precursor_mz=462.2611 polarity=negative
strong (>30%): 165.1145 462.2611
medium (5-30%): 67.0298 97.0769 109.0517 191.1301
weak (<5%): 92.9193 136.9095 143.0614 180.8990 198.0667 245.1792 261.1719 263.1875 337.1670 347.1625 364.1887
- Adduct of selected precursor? [M-H]-
- What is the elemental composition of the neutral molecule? C25H33N7O2
- Major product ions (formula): 191.1301 C10H15N4-, 165.1145 C8H13N4-, 67.0298 C3H3N2-
- how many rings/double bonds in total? 13
- Assigned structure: CCCCNc1ncc(C(=O)NCc2ccc(-n3ccnc3)cc2)c(NC2CCC(O)CC2)n1
- Which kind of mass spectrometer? Orbitrap ID-X
- Energy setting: merged NCE 20/45/60
